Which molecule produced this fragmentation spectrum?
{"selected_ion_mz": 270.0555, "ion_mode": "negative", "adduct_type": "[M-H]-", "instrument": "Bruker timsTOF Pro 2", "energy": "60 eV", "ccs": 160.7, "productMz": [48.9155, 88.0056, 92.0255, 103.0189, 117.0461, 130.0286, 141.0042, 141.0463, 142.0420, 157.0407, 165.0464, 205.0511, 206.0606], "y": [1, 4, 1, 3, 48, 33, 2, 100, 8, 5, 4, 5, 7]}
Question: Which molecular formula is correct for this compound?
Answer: C13H10ClN5
Question: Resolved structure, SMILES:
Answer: Clc1cncnc1Nc1cnn(-c2ccccc2)c1
